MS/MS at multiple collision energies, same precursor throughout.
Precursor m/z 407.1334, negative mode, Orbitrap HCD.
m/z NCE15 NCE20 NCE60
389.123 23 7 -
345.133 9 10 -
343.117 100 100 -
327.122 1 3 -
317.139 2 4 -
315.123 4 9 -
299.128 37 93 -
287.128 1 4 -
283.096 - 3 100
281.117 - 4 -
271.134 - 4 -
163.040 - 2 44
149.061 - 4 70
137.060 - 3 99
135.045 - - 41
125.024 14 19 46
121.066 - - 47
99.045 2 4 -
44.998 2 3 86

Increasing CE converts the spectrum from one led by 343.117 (C19H19O6-) to one led by 283.096 (C17H15O4-).
Fragmented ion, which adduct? [M-H]-. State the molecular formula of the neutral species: C20H24O9. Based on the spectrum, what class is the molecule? Lipids and lipid-like molecules > Prenol lipids > Terpene lactones. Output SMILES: C=C1C(O)C2(O)OCC34C(CC5C(C)=CC(=O)C(O)C5(C)C23)OC(=O)C(O)C14O. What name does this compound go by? Eurycomanone.
